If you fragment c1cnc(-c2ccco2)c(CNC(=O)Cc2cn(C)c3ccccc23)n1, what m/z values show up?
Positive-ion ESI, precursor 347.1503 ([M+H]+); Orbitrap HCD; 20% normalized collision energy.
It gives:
mz = [91.0539, 144.0806, 159.0551, 172.0756, 176.0818, 302.1286, 329.1393, 347.1498]
intensity = [3, 97, 25, 47, 100, 4, 4, 48]
assignment = ["", "C10H10N+", "C9H7N2O+", "C11H10NO+", "C9H10N3O+", "", "C20H17N4O+", "C20H19N4O2+"]
